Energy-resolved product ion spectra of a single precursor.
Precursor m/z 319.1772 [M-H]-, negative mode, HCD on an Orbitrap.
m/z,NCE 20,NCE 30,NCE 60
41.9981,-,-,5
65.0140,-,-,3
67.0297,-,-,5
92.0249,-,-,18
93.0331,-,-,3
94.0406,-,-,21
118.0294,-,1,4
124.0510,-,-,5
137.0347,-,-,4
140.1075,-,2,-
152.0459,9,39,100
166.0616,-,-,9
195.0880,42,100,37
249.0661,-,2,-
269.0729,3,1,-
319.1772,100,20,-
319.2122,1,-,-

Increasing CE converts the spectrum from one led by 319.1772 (C16H23N4O3-) to one led by 152.0459 (C6H6N3O2-).
1. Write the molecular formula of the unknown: C16H24N4O3
2. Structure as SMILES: COC(=O)c1nccc(NCCNC(=O)CC2CCCCC2)n1
